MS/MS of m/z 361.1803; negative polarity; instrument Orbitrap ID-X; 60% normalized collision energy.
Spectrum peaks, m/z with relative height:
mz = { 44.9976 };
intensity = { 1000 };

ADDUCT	[M+HCOO]-
CANDIDATE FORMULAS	C15H28N2O3S (+0.1 ppm), C15H25F5O (-1.5 ppm), C12H26F2N2O5 (+3.5 ppm), C17H29ClO3 (+5.0 ppm); 11 CHNOPSFCl formulas within 5 ppm
FORMULA	C15H28N2O3S
PRECURSOR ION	C16H29N2O5S-
GROUPS	amide, sulfonamide, piperidine
SMILES	C(CC(=O)NCC1CCN(S(C)(=O)=O)CC1)C1CCCC1
